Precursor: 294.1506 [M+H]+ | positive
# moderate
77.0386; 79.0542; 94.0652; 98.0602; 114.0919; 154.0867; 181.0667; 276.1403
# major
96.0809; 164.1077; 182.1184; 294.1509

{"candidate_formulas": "C16H20FNO3 (+2.1 ppm), C14H22F3NS (+2.8 ppm), C12H19N7S (+3.6 ppm), C11H21ClFN5O (+5.0 ppm); 18 CHNOPSFCl formulas within 10 ppm", "formula": "C16H20FNO3", "fragments": "181.0667 C10H10FO2+; 154.0867 C8H12NO2+; 114.0919 C6H12NO+; 98.0602 C5H8NO+; 96.0809 C6H10N+; 94.0652 C6H8N+; 79.0542 C6H7+; 77.0386 C6H5+", "smiles": "O=C(CCCOc1ccccc1F)N1CC(O)C2(CC2)C1", "instrument": "Bruker timsTOF Pro 2", "collision_energy": "20/40/60 eV combined", "ccs": "169.1"}
